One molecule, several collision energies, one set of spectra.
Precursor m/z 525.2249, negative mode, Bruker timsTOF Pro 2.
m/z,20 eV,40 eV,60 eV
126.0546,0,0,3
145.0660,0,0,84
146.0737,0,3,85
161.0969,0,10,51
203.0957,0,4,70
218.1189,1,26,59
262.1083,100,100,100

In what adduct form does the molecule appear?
[2M-H]-
Which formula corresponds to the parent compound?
C14H17NO4
Enter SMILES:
COc1ccc(C2C(C(=O)O)CCC(=O)N2C)cc1
Identify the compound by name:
2-(4-methoxyphenyl)-1-methyl-6-oxopiperidine-3-carboxylic acid
